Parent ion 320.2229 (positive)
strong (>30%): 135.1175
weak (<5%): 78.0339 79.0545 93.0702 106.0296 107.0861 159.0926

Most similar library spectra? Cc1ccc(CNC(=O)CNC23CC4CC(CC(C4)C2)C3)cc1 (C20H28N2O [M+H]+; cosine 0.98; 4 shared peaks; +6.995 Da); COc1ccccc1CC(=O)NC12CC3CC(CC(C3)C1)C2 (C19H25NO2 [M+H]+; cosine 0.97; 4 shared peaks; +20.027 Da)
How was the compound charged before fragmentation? [M+H]+
What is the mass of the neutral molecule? 319.2147
Which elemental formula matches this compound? C19H29NO3
Formula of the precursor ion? C19H30NO3+
Which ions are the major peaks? 135.1175 C10H15+; 107.0861 C8H11+; 93.0702 C7H9+
Total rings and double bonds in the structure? 6
Groups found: ester; amide; piperidine
SMILES: C1CN(C(=O)C23CC4CC(CC(C4)C2)C3)CCC1C(=O)OCC
Instrument: Bruker timsTOF Pro 2
Energy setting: 40 eV
Collision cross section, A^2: 180.5
